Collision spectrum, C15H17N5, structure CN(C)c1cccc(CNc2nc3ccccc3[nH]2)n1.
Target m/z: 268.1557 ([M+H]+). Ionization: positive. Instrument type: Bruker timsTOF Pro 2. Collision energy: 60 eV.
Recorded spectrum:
Medium: m/z 77.0390 [C6H5+],79.0548,80.0500 [C5H6N+],91.0421 [C6H5N+],92.0497 [C6H6N+],93.0575 [C6H7N+],119.0607 [C7H7N2+],120.0683 [C7H8N2+],121.0758 [C7H9N2+]
Large: m/z 94.0655 [C6H8N+],106.0656 [C7H8N+]
